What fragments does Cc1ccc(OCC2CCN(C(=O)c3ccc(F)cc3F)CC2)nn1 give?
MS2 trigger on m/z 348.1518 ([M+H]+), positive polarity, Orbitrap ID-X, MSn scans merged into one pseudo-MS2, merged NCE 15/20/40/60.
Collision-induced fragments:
63.0228 (43) [C5H3+] | 93.0133 (2) [C6H2F+] | 111.0239 (4) | 111.0549 (5) [C5H7N2O+] | 113.0196 (6) [C6H3F2+] | 131.0301 (10) | 141.0144 (100) [C7H3F2O+] | 141.0253 (29) | 238.1038 (87) [C13H14F2NO+] | 348.1544 (4).
